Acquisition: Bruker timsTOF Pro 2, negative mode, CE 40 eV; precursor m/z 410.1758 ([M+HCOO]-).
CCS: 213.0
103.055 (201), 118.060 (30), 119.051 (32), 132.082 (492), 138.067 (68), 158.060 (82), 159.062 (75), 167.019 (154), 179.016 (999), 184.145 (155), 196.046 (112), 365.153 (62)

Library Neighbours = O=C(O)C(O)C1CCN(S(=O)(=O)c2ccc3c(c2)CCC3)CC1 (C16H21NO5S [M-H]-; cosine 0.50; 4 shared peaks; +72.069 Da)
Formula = C18H27N3O3S
Fragments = 179.016 C9H7O2S-; 132.082 C9H10N-; 103.055 C8H7-
Groups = sulfone, tertiary amine, urea, benzene ring
Name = 3-[(1,1-dioxo-2,3-dihydro-1lambda6-benzothiophen-3-yl)methyl]-1-[(1-methylazepan-3-yl)methyl]urea
Smiles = CN1CCCCC(CNC(=O)NCC2CS(=O)(=O)c3ccccc32)C1
